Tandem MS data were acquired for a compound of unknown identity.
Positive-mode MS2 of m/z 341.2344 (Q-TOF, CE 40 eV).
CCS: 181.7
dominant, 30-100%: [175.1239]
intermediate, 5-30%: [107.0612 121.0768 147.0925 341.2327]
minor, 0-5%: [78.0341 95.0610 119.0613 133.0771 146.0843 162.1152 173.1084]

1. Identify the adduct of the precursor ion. [M+H]+
2. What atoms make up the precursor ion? C20H29N4O+
3. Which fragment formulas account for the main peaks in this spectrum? 175.1239 C11H15N2+, 173.1084 C11H13N2+, 147.0925 C9H11N2+, 146.0843 C9H10N2+, 133.0771 C8H9N2+, 121.0768 C7H9N2+, 107.0612 C6H7N2+, 95.0610 C5H7N2+
4. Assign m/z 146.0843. C9H10N2+
5. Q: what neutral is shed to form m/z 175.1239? C9H14N2O
6. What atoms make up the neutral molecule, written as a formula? C20H28N4O
7. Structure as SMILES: CCN(CC1CCN(c2ccccn2)CC1)C(=O)C1(C#N)CCCC1
